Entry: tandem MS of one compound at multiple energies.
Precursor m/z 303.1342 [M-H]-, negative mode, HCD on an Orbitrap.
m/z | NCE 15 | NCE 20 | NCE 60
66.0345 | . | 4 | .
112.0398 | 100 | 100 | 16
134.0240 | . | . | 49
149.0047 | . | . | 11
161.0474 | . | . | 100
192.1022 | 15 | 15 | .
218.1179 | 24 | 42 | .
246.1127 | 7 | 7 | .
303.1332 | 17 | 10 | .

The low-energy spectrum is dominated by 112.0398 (C5H6NO2-), the high-energy spectrum by 161.0474 (C9H7NO2-).
Q: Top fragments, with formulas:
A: 218.1179 C13H16NO2-; 192.1022 C11H14NO2-; 161.0474 C9H7NO2-; 134.0240 C7H4NO2-; 112.0398 C5H6NO2-
Q: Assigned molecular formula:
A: C16H20N2O4
Q: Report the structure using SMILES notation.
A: CCCCOc1ccc(NC(=O)N2CC3CC2C(=O)O3)cc1
